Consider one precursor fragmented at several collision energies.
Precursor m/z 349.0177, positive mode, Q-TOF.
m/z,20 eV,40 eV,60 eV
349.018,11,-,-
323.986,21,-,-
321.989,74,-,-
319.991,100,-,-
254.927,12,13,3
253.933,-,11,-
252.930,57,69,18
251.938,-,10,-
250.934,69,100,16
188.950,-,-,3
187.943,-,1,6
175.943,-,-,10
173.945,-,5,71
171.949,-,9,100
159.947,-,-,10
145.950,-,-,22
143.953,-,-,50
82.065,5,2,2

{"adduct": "[M+H]+", "fragments": "319.991 C12H12Cl2NO3S+; 250.934 C8H5Cl2O3S+", "formula": "C13H14Cl2N2O3S", "smiles": "c1(C(=O)NC2C3CNCC32)cc(S(C)(=O)=O)c(Cl)cc1Cl"}
